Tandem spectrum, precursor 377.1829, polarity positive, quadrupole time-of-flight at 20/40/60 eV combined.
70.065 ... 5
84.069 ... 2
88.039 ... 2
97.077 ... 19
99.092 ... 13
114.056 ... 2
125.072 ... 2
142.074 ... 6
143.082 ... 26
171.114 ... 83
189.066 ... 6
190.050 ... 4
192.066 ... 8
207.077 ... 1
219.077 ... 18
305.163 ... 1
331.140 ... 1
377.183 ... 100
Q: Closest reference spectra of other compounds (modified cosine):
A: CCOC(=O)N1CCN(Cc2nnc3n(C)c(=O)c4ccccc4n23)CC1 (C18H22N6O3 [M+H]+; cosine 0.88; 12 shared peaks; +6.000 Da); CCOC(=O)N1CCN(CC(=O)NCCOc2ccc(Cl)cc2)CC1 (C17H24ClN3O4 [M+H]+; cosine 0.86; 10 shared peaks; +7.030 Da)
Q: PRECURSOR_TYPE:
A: [M+H]+
Q: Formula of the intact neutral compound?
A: C18H24N4O5
Q: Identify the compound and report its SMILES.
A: CCOC(=O)N1CCN(Cc2nc3cc(OC)c(OC)cc3c(=O)[nH]2)CC1
